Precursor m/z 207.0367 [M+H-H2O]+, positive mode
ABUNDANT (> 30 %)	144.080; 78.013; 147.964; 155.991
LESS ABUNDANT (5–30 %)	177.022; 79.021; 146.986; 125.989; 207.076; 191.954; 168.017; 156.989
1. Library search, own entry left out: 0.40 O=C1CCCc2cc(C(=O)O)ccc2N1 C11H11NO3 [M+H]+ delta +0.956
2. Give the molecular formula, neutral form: C10H6F2N2O2
3. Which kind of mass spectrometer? Orbitrap ID-X
4. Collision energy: 20% (normalized)
